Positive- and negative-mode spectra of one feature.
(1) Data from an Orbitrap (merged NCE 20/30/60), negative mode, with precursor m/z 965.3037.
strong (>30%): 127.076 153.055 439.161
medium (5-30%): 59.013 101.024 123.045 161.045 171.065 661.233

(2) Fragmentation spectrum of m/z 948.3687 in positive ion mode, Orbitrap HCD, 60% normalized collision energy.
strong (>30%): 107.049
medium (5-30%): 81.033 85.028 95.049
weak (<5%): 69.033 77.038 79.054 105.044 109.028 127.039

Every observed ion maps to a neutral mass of 930.3343 from 965.3037 as [M+Cl]-, 930.3349 from 948.3687 as [M+NH4]+.
1. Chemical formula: C42H58O23
2. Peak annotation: from the [M+NH4]+ precursor, 127.039 C6H7O3+; 109.028 C6H5O2+; 107.049 C7H7O+; 85.028 C4H5O2+; 81.033 C5H5O+
3. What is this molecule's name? Gymnoside III
4. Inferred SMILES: C(C(C)C)C(CC(=O)OCc1ccc(OC2OC(CO)C(O)C(O)C2O)cc1)(OC1OC(COC(C)=O)C(O)C(O)C1O)C(=O)OCc1ccc(OC2OC(CO)C(O)C(O)C2O)cc1
5. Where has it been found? Gymnadenia conopsea
